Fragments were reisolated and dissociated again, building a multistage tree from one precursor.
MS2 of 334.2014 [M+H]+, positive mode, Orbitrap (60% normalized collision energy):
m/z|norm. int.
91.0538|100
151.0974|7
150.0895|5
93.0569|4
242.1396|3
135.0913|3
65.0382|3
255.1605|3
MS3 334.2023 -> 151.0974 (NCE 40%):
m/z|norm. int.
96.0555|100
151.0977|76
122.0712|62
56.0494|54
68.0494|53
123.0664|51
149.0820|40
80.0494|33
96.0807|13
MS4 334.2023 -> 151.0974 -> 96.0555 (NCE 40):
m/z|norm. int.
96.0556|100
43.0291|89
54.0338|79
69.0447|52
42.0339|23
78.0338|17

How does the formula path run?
C20H24N5+ -(C13H13N)-> C7H11N4+ -(C3H5N)-> C4H6N3+
FORMULA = C20H23N5
SMILES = c1ccc(Cn2cnnc2C2CCCN(Cc3ccccn3)C2)cc1
